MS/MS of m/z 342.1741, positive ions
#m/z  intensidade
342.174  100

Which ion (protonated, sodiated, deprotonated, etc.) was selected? [M+H]+. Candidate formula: C18H23N5S. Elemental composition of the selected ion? C18H24N5S+. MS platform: Orbitrap ID-X. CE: NCE 20%.
